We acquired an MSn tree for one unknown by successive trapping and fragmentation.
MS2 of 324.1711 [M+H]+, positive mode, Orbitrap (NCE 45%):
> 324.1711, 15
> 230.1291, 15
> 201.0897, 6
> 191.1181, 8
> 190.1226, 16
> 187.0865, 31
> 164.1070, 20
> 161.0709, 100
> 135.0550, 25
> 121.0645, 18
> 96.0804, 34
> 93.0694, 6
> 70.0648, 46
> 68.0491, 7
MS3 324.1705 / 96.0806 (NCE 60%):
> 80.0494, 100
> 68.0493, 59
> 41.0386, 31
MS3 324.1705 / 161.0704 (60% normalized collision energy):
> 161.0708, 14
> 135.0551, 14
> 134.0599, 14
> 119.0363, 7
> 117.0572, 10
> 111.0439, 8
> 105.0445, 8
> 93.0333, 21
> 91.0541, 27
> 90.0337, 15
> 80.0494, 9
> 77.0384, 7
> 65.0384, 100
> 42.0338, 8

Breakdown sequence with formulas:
C19H22N3O2+, minus C13H12N2O2 gives C6H10N+
C19H22N3O2+, minus C10H13NO gives C9H9N2O+
{"formula": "C19H21N3O2", "smiles": "c1ccc(OCCN2CCN(c3nc4ccccc4o3)CC2)cc1"}
